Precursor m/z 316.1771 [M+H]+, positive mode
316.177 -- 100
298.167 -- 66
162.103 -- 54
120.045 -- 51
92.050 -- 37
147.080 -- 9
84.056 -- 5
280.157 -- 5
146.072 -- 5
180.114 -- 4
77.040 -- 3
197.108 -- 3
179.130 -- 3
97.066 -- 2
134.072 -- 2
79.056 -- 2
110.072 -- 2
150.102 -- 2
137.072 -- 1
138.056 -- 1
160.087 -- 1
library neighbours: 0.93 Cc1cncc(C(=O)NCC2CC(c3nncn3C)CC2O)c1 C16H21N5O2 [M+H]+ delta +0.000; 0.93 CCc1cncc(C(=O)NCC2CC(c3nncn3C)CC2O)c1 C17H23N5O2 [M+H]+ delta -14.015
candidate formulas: C16H21N5O2 (+0.9 ppm), C16H29NOS2 (+2.4 ppm), C14H20F3N5 (+8.7 ppm); 24 CHNOPSFCl formulas within 10 ppm
formula: C16H21N5O2
precursor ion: C16H22N5O2+
fragments: 298.167 C16H20N5O+, 162.103 C9H12N3+, 120.045 C7H6NO+
smiles: Cc1ccc(C(=O)NCC2CC(c3nncn3C)CC2O)cn1
instrument: Bruker timsTOF Pro 2
collision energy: 20/40/60 eV combined
ccs: 177.1
